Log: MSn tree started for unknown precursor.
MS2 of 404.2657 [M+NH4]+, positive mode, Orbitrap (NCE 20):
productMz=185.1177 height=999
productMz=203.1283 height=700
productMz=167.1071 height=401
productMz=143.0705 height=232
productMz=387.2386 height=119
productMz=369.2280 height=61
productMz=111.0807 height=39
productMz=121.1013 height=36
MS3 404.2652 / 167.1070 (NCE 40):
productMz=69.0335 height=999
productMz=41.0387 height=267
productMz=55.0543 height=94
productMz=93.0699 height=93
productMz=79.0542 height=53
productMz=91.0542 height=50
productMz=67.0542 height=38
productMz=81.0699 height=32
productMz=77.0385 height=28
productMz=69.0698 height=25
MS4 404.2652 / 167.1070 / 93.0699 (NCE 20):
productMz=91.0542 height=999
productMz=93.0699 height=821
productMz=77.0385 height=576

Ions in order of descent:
C20H38NO7+, minus C10H23NO5 gives C10H15O2+, minus C3H6O2 gives C7H9+
- Which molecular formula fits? C20H34O7
- SMILES: CC(O)CC1CCC(C(C)C(=O)OC(C)CC2CCC(C(C)C(=O)O)O2)O1
